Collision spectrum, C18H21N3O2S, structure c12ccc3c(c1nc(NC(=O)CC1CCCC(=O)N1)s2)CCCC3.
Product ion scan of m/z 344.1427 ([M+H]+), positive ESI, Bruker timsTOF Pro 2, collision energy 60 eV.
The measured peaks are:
<70.0655, 20>
<98.0605, 100>
<115.0543, 3>
<119.0729, 5>
<129.0702, 3>
<130.0678, 11>
<143.0732, 11>
<144.0806, 6>
<145.0887, 24>
<147.1048, 4>
<161.0414, 2>
<170.0970, 2>
<176.0538, 4>
<178.0685, 6>
<205.0787, 2>
Ion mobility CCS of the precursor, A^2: 189.7
